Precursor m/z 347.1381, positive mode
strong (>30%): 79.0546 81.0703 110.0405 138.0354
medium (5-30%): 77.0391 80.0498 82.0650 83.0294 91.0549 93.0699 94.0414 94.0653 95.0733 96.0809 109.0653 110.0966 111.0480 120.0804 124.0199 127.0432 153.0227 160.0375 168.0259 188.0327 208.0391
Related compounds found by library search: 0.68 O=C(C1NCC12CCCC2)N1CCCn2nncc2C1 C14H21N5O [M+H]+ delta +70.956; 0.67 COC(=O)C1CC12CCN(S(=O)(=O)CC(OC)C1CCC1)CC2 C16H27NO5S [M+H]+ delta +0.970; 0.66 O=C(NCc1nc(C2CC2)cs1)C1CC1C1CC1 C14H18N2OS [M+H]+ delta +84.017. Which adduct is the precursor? [M+H]+. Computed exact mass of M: 346.1304. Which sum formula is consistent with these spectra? C16H18F4N2O2. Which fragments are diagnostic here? 77.0391 = phenyl. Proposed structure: O=C(Nc1ccc(F)cc1OCC(F)(F)F)C1CC12CCNCC2. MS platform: Bruker timsTOF Pro 2. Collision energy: 60 eV. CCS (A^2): 176.6.
